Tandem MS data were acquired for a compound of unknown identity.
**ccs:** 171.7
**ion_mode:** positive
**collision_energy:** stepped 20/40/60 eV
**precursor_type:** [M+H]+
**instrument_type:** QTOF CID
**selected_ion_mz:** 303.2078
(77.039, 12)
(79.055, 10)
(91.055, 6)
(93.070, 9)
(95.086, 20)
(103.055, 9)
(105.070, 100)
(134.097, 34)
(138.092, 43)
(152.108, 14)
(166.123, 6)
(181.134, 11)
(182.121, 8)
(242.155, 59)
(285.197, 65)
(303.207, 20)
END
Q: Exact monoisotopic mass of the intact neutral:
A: 302.1994
Q: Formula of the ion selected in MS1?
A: C18H27N2O2+
Q: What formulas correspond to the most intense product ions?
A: 285.197 C18H25N2O+, 242.155 C16H20NO+, 152.108 C9H14NO+, 138.092 C8H12NO+, 134.097 C9H12N+, 105.070 C8H9+, 95.086 C7H11+, 77.039 C6H5+
Q: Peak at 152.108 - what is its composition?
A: C9H14NO+
Q: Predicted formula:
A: C18H26N2O2
Q: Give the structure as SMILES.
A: CC(NC(=O)C1(C2(O)CCN(C)CC2)CC1)c1ccccc1
Q: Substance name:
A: 1-(4-hydroxy-1-methylpiperidin-4-yl)-N-(1-phenylethyl)cyclopropane-1-carboxamide
